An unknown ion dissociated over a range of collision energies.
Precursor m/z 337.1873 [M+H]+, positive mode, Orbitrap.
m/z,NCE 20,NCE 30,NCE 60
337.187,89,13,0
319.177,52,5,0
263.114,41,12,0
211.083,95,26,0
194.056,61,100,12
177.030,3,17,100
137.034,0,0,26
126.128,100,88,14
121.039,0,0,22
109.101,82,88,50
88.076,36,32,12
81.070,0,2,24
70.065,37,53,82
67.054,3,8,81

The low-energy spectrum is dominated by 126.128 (C8H16N+), the high-energy spectrum by 177.030 (C8H5N2O3+).
- Assigned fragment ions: 319.177 C16H23N4O3+; 263.114 C12H15N4O3+; 211.083 C8H11N4O3+; 194.056 C8H8N3O3+; 177.030 C8H5N2O3+; 137.034 C6H5N2O2+; 126.128 C8H16N+; 121.039 C6H5N2O+
- So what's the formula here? C16H24N4O4
- Translate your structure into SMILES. O=C(N)c1cc(NC(=O)NC2CC(C)(C)OC2(C)C)cnc1OC
